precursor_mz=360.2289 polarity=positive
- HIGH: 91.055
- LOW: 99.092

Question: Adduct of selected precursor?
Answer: [M+H]+
Question: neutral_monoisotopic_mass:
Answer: 359.2209
Question: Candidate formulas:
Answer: C20H29N3O3 (+2.0 ppm), C18H26FN7 (-4.9 ppm), C14H30N7O2P (+4.9 ppm), C15H27F2N7O (-8.0 ppm), C18H28F3N3O (+8.8 ppm); 28 CHNOPSFCl formulas within 10 ppm
Question: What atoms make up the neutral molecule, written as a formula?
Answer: C20H29N3O3
Question: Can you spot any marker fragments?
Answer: 91.055 = benzyl/tropylium
Question: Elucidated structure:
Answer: CN(C)CC(=O)N1CCN(C(=O)C2CC(OCc3ccccc3)C2)CC1
Question: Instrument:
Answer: Bruker timsTOF Pro 2
Question: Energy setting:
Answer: 60 eV
Question: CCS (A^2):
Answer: 177.5
